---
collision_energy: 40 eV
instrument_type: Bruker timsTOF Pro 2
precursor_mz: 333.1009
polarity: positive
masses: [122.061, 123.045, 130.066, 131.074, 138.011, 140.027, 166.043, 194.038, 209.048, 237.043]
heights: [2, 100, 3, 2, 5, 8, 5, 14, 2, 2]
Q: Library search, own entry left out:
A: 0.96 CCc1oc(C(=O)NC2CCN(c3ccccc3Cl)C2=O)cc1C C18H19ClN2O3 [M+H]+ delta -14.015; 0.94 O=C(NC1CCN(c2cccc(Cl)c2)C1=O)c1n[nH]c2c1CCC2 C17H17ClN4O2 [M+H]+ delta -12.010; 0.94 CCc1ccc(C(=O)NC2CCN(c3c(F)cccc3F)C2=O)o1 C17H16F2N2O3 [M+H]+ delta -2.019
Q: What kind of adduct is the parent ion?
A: [M+H]+
Q: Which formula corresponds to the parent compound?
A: C17H17ClN2O3
Q: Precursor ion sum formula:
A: C17H18ClN2O3+
Q: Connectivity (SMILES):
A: C1(=O)C(NC(=O)c2oc(C)cc2C)CCN1c1ccccc1Cl
